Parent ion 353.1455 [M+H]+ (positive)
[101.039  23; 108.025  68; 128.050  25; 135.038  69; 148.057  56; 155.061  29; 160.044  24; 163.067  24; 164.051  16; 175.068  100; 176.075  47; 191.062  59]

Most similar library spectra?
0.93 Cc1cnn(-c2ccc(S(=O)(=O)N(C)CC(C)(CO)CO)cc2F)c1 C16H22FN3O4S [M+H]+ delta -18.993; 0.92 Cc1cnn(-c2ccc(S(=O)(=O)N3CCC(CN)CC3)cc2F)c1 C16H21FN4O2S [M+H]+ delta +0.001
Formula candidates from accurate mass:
C10H21ClN8O4 (+2.3 ppm), C14H15F3N8 (+3.0 ppm), C16H21FN4O2S (+3.7 ppm), C13H25FN4O2S2 (-5.9 ppm); 76 CHNOPSFCl formulas within 10 ppm
Candidate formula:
C16H21FN4O2S
Identify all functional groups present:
primary amine, sulfonamide, benzene ring, piperidine, pyrazole, aryl fluoride
Annotation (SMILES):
Cc1cnn(-c2ccc(S(=O)(=O)N3CCC(N)CC3C)cc2F)c1
Instrument:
Bruker timsTOF Pro 2
Which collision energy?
60 eV
Collision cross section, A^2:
188.0
